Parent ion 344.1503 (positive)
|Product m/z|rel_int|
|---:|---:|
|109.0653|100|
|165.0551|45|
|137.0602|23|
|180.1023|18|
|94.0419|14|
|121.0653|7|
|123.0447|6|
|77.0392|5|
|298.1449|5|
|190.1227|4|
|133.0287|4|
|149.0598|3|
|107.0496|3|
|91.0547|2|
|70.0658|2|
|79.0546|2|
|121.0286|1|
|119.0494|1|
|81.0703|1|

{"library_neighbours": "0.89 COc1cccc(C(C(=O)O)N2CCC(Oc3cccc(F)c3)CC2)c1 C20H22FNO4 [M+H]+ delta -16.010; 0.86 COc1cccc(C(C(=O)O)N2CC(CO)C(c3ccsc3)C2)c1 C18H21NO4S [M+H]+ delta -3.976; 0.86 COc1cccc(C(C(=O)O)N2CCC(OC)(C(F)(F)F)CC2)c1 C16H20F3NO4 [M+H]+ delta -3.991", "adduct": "[M+H]+", "neutral_mass": "343.1420", "formula": "C19H21NO5", "fragments": "165.0551 C9H9O3+; 137.0602 C8H9O2+; 109.0653 C7H9O+", "groups": "carboxylic acid, methoxy, tertiary amine, benzene ring", "smiles": "COc1cccc(C(C(=O)O)N(C)CC2COc3ccccc3O2)c1", "instrument": "Bruker timsTOF Pro 2", "collision_energy": "40 eV"}
